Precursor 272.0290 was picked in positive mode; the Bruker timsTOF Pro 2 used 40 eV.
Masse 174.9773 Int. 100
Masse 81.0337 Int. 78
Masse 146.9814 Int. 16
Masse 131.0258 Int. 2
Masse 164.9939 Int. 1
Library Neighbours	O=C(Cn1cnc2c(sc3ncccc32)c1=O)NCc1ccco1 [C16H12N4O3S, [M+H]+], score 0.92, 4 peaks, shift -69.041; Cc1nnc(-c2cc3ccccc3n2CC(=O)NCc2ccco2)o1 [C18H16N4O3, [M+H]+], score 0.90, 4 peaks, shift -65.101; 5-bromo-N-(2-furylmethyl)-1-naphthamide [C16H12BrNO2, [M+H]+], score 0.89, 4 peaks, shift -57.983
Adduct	[M+H]+
Neutral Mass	271.0212
Candidate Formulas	C7H6ClN7O3 (-1.3 ppm), C12H8ClF2NO2 (+2.1 ppm), C8H6F5N3S (+5.4 ppm); 35 CHNOPSFCl formulas within 10 ppm
Formula	C12H8ClF2NO2
Fragments	174.9773 C7H2ClF2O+, 146.9814 C6H2ClF2+, 81.0337 C5H5O+
Smiles	O=C(NCc1ccco1)c1cc(F)c(F)cc1Cl
Name	2-chloro-4,5-difluoro-N-[(furan-2-yl)methyl]benzamide
